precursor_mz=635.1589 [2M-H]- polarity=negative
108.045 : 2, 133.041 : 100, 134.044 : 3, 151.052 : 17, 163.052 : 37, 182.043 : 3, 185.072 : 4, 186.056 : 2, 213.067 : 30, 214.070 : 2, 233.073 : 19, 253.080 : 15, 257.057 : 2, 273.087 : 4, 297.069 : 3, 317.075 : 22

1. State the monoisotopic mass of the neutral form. 318.0827
2. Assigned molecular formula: C13H13F3N2O4
3. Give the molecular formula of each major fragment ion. 317.075 C13H12F3N2O4-, 253.080 C12H11F2N2O2-, 233.073 C12H10FN2O2-, 213.067 C12H9N2O2-, 185.072 C11H9N2O-, 133.041 C7H5N2O-
4. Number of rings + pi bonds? 7
5. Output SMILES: Cc1cc(=O)[nH]cc1C(=O)N1CC(C(=O)O)C(C(F)(F)F)C1
6. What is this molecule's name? (3S,4S)-1-(4-methyl-6-oxo-1,6-dihydropyridine-3-carbonyl)-4-(trifluoromethyl)pyrrolidine-3-carboxylic acid
7. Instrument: Bruker timsTOF Pro 2
8. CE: 60 eV
9. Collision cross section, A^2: 234.3
